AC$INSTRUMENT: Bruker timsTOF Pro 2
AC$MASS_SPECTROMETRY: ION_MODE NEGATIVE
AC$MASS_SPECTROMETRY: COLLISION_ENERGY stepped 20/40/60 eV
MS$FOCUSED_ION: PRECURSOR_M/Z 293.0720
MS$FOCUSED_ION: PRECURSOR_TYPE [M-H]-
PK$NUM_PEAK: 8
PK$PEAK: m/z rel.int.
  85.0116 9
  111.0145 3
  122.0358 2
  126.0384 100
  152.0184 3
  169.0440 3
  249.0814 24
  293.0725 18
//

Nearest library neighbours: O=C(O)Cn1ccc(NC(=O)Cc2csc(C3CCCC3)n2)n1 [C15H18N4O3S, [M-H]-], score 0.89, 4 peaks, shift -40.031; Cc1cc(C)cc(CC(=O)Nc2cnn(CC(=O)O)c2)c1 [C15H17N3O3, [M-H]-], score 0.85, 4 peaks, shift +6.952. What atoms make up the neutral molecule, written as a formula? C12H14N4O3S. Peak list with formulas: 249.0814 C11H13N4OS-; 126.0384 C6H8NS-; 111.0145 C5H5NS-. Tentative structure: n1(CC(=O)O)ccc(NC(=O)Cc2nc(C)sc2C)n1.
